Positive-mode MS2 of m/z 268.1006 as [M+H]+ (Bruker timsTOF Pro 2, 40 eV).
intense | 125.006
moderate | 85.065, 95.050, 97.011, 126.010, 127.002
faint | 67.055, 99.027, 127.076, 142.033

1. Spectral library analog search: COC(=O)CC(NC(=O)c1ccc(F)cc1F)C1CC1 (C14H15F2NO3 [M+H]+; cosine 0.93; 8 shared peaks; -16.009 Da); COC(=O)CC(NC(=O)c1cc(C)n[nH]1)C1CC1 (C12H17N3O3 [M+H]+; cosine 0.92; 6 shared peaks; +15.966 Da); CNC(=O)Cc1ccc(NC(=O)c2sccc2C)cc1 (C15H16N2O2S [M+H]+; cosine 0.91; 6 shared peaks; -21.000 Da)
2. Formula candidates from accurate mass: C11H11F2N5O (+0.6 ppm), C13H17NO3S (+1.5 ppm), C10H18FNO4S (-2.7 ppm), C8H18ClN5OS (+4.7 ppm), C9H17NO8 (-7.8 ppm); 17 CHNOPSFCl formulas within 10 ppm
3. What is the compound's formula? C13H17NO3S
4. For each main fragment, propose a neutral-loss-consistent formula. 125.006 C6H5OS+; 97.011 C5H5S+; 85.065 C5H9O+
5. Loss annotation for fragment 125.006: C7H13NO2
6. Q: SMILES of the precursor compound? COC(=O)CC(NC(=O)c1sccc1C)C1CC1
